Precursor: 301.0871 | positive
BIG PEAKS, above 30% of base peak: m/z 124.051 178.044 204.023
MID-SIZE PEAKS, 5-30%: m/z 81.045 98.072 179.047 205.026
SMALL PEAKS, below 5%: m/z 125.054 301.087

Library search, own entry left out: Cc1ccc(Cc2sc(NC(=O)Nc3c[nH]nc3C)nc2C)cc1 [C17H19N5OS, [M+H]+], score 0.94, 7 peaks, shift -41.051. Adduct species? [M+H]+. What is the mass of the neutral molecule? 300.0793. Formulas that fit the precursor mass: C9H15ClF2N4O3 (-0.8 ppm), C13H12N6OS (+1.6 ppm), C12H14ClFN4O2 (+3.0 ppm), C10H10F2N6O3 (+5.3 ppm), C15H10F2N4O (-8.1 ppm); 56 CHNOPSFCl formulas within 10 ppm. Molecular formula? C13H12N6OS. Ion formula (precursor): C13H13N6OS+. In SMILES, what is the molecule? O=C(NCc1ncc[nH]1)Nc1nc(-c2cccnc2)cs1. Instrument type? Bruker timsTOF Pro 2. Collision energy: 20 eV. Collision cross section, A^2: 173.3.
